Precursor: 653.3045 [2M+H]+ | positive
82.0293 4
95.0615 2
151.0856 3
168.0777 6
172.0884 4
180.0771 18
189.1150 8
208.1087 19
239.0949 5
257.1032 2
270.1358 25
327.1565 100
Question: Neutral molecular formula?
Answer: C16H18N6O2
Question: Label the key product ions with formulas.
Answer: 327.1565 C16H19N6O2+, 270.1358 C14H16N5O+, 208.1087 C10H14N3O2+, 189.1150 C10H13N4+, 180.0771 C8H10N3O2+
Question: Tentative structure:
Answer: Cn1c(N2CCC(Nc3ccc(C#N)nc3)C2)cc(=O)n(C)c1=O
Question: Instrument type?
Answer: Bruker timsTOF Pro 2
Question: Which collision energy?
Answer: 60 eV
Question: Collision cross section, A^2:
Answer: 231.9
